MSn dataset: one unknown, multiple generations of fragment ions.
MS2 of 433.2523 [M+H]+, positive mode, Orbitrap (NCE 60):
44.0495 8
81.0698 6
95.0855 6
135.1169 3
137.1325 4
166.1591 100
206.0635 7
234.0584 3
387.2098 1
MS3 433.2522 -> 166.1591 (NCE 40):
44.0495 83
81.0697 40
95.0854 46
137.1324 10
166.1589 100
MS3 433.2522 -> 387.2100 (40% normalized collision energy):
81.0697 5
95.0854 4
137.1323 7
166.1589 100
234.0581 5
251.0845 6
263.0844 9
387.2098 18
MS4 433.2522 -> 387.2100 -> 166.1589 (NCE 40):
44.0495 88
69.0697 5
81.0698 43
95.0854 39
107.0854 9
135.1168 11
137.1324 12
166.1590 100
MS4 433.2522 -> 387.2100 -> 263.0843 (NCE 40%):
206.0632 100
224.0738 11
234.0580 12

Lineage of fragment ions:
C24H37N2O3S+ -(C13H17NO3S)-> C11H20N+
C24H37N2O3S+ -(C2H6O)-> C22H31N2O2S+ -(C11H11NO2S)-> C11H20N+
C24H37N2O3S+ -(C2H6O)-> C22H31N2O2S+ -(C9H16)-> C13H15N2O2S+
From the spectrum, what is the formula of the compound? C24H36N2O3S
Structure, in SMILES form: CCOC(=O)c1c(NC(=O)CN2CC3(C)CC2CC(C)(C)C3)sc2c1CCC(C)C2
